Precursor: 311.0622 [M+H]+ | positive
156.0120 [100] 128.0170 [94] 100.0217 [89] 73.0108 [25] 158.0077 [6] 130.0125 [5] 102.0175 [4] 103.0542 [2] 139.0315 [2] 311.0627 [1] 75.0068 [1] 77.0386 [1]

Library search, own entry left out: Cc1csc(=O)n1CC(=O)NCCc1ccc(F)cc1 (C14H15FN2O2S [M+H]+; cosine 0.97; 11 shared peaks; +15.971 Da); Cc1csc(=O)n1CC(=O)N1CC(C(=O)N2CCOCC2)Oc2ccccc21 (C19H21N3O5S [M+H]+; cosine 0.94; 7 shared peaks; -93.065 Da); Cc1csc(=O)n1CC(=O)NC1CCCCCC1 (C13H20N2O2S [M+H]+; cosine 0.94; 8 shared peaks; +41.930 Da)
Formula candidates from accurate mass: C14H15ClN2O2S (+2.1 ppm), C20H7FN2O (+2.2 ppm), C15H16ClO3P (+7.6 ppm), C7H16ClFN2O8 (-9.7 ppm); 84 CHNOPSFCl formulas within 10 ppm
Based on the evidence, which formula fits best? C14H15ClN2O2S
Formula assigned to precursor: C14H16ClN2O2S+
Identify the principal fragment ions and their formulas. 156.0120 C6H6NO2S+, 128.0170 C5H6NOS+, 100.0217 C4H6NS+
Proposed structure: Cc1csc(=O)n1CC(=O)NCCc1cccc(Cl)c1
Instrument: Bruker timsTOF Pro 2
Energy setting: stepped 20/40/60 eV
Collision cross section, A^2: 163.1
